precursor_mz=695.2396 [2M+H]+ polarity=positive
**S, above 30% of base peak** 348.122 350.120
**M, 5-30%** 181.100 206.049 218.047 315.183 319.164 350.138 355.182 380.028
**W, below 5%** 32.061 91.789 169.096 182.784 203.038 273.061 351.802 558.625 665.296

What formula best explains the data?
C16H18ClN5O2
Formula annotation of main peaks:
348.122 C16H19ClN5O2+, 218.047 C11H9ClN3+
Rings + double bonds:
10
Translate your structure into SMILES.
CNC(=O)C1CC(=O)N(C2CN(c3ncc(Cl)c(C)c3C#N)C2)C1
Instrument:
Bruker timsTOF Pro 2
Collision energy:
stepped 20/40/60 eV
Collision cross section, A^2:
239.9
